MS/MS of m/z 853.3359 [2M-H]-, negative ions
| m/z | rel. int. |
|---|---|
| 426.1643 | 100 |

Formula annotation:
C20H24F3N3O4
Which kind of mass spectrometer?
Bruker timsTOF Pro 2
CE:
20 eV
Collision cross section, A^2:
286.5
